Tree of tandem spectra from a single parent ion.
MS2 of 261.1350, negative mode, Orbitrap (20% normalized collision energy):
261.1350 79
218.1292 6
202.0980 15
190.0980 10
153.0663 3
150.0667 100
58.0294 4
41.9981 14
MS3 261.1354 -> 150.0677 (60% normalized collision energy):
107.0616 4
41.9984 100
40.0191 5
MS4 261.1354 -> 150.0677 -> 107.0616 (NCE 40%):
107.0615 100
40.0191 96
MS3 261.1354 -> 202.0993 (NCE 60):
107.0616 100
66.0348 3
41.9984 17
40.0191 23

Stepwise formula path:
C13H17N4O2- -(C6H9NO)-> C7H8N3O- -(CHNO)-> C6H7N2-
C13H17N4O2- -(C2H5NO)-> C11H12N3O-
Which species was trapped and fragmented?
[M-H]-
So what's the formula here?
C13H18N4O2
Proposed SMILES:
Cc1ncc(C(=O)NC2(CC(N)=O)CCC2)c(C)n1
